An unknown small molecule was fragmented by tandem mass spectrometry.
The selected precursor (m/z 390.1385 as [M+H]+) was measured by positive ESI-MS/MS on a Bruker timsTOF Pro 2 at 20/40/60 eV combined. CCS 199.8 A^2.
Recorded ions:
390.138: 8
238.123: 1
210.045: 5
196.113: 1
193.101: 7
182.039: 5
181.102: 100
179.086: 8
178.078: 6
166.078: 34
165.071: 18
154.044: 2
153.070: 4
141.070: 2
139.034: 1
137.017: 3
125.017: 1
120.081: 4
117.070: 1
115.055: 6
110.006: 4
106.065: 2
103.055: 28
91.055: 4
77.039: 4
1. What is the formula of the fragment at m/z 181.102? C14H13+
2. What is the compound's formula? C21H19N5OS
3. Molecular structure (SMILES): O=C(Cn1nnc(-c2cccs2)n1)NC(Cc1ccccc1)c1ccccc1
